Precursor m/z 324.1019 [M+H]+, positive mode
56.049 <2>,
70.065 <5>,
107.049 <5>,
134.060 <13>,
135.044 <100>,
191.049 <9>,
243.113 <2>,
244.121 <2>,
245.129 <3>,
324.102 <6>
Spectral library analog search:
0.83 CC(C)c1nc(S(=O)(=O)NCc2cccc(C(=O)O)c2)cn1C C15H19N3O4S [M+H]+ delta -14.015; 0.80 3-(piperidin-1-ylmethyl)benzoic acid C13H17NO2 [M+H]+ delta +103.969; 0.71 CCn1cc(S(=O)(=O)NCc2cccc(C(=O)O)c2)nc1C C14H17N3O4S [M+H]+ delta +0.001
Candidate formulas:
C6H17Cl2F2N9 (-1.8 ppm), C8H16F3N3O7 (+1.8 ppm), C14H17N3O4S (+2.0 ppm), C11H21ClF3NO2S (+3.9 ppm), C17H13F4NO (+4.0 ppm); 34 CHNOPSFCl formulas within 5 ppm
State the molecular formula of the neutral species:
C14H17N3O4S
What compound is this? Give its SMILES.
CCn1cc(S(=O)(=O)NCc2ccc(C(=O)O)cc2)nc1C
Compound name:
4-[(1-ethyl-2-methyl-1H-imidazole-4-sulfonamido)methyl]benzoic acid
Which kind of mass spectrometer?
Orbitrap ID-X
Which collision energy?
30% (normalized)
